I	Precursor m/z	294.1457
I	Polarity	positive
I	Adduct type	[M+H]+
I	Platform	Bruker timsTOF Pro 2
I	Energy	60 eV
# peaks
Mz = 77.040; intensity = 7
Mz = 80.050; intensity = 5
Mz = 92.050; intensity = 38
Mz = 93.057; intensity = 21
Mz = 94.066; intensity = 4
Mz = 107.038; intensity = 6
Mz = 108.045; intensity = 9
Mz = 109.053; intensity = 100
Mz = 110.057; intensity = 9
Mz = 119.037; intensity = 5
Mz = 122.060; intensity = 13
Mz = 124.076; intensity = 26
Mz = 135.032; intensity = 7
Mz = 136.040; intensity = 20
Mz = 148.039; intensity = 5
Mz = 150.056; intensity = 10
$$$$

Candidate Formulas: C14H19N3O4 (+3.0 ppm), C14H19F4NO (-6.3 ppm), C8H20N7O3P (+6.5 ppm); 21 CHNOPSFCl formulas within 10 ppm
Formula: C14H19N3O4
Fragments: 124.076 C7H10NO+; 93.057 C6H7N+; 92.050 C6H6N+
Diagnostic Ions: 77.040 = phenyl
Smiles: CCC(=O)NCC(=O)Nc1cc(C(=O)NC)ccc1OC
